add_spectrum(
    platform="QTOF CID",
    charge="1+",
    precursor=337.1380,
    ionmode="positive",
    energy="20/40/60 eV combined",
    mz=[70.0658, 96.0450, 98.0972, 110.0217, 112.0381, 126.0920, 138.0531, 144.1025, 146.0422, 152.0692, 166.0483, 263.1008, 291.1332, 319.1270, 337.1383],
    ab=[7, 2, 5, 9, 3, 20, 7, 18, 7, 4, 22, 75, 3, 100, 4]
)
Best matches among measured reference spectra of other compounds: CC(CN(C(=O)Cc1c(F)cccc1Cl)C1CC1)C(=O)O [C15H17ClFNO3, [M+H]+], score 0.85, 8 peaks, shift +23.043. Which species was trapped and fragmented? [M+H]+. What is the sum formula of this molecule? C14H19F3N2O4. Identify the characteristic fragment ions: 70.0658 = pyrrolinium (proline/pyrrolidine immonium). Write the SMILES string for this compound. CC(CN(C(=O)C1CC(=O)N(CC(F)(F)F)C1)C1CC1)C(=O)O.
